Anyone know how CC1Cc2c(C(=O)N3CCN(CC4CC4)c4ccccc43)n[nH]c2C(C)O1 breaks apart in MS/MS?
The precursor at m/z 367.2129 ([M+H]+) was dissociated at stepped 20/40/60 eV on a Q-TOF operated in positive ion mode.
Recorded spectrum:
STRONG (> 30 %): m/z 135.0559 [C7H7N2O+], 179.0822 [C9H11N2O2+], 367.2128 [C21H27N4O2+]
MEDIUM (5–30 %): m/z 67.0180, 133.0766 [C8H9N2+], 134.0835 [C8H10N2+], 147.0924 [C9H11N2+], 187.1233 [C12H15N2+], 188.1314 [C12H16N2+], 189.1386 [C12H17N2+], 312.1568 [C17H20N4O2+], 313.1657 [C17H21N4O2+]
WEAK (≤ 5 %): m/z 77.0388 [C6H5+], 132.0688 [C8H8N2+], 325.1658 [C18H21N4O2+], 349.2028 [C21H25N4O+]
CCS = 186.4
